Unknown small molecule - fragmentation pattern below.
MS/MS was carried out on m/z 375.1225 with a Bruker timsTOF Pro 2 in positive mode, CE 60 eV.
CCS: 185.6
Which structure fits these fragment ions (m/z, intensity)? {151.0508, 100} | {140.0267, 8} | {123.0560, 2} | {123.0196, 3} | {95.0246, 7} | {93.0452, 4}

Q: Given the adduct [M+H]+, what is the neutral mass? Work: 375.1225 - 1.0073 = 374.1152 Da.
Mass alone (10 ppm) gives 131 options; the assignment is C18H19ClN4O3, error +1.8 ppm, RDBE 11.
Fragments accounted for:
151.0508 C7H7N2O2+, loss of C11H13ClN2O
140.0267 C7H7ClN+, loss of C11H13N3O3
95.0246 C4H3N2O+, loss of C14H17ClN2O2
93.0452 C5H5N2+, loss of C13H15ClN2O3
Compound: C1CN(c2ccccc2Cl)C(=O)C1N(C)C(=O)c1cc2n(n1)CCCO2; Formula: C18H19ClN4O3
